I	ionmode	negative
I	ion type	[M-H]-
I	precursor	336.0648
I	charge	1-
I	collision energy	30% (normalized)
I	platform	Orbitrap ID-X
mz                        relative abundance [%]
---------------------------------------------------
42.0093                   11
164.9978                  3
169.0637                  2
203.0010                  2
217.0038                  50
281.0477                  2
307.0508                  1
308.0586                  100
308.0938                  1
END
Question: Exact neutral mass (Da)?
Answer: 337.0730
Question: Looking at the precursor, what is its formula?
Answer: C17H11ClN5O-
Question: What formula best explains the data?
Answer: C17H12ClN5O
Question: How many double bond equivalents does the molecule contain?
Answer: 14
Question: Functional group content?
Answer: ketone, nitrile, benzene ring, aryl chloride
Question: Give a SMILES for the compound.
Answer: Cc1ccc(-n2nnnc2C(C#N)C(=O)c2cccc(Cl)c2)cc1
Question: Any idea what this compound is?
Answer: 3-(3-chlorophenyl)-2-[1-(4-methylphenyl)-1H-tetraazol-5-yl]-3-oxopropanenitrile
